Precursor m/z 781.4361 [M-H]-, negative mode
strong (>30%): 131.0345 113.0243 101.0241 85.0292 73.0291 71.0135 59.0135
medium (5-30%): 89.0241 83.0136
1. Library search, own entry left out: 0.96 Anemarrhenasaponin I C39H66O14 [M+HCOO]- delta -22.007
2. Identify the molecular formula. C41H66O14
3. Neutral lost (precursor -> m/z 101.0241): C37H60O11
4. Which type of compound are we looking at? Steroids and steroid derivatives / Steroidal glycosides
5. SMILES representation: C1CC2C(C)(C)C(OC3OCC(O)C(O)C3OC3OC(CO)C(O)C(O)C3O)CCC23CC32CC(O)C3(C)C(C(C)CCC=C(C)C(=O)O)CC(O)C3(C)C12
6. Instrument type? Orbitrap ID-X
7. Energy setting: stepped or merged NCE 20/45/60
